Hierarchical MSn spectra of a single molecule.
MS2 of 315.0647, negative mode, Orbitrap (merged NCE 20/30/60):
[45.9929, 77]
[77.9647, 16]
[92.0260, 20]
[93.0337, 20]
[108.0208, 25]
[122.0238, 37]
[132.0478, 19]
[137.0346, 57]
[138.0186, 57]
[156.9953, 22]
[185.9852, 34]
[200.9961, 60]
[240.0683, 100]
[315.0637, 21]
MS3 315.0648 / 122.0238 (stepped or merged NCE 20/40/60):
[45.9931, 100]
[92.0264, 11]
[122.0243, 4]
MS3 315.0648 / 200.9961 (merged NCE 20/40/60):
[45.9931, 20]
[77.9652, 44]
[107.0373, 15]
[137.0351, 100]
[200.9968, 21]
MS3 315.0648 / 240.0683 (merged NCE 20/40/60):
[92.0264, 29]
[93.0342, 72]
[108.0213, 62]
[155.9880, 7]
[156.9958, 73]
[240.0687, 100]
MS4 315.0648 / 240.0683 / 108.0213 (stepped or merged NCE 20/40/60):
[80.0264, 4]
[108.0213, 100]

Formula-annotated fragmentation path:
C12H15N2O6S-, minus C6H11NO4S gives C6H4NO2-
C12H15N2O6S-, minus C6H10O2 gives C6H5N2O4S-
C12H15N2O6S-, minus CHNO3 gives C11H14NO3S-
Question: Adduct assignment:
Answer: [M-H]-
Question: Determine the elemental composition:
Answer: C12H16N2O6S
Question: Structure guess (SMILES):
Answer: CC(C)CC(NS(=O)(=O)c1ccccc1[N+](=O)[O-])C(=O)O
